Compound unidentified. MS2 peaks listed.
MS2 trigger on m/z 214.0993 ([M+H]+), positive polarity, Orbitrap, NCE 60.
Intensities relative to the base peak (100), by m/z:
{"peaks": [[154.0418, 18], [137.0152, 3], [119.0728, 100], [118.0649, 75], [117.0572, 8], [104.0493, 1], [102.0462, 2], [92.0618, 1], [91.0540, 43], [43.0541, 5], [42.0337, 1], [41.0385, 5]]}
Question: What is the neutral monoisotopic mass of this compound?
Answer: 213.0920
Question: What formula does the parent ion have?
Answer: C11H17ClNO+
Question: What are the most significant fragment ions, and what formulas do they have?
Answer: 154.0418 C8H9ClN+; 119.0728 C8H9N+; 118.0649 C8H8N+; 117.0572 C8H7N+; 91.0540 C7H7+; 43.0541 C3H7+; 41.0385 C3H5+
Question: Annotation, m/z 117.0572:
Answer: C8H7N+
Question: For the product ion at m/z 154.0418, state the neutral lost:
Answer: C3H8O
Question: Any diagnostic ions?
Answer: 91.0540 = benzyl/tropylium
Question: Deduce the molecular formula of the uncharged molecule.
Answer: C11H16ClNO
Question: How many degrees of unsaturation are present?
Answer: 4
Question: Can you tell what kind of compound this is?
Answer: Benzene and substituted derivatives / Halobenzenes
Question: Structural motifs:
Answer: alcohol, secondary amine, benzene ring, aryl chloride
Question: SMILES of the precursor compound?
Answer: CC(C)NCC(O)c1ccccc1Cl
Question: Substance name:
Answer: Clorprenaline
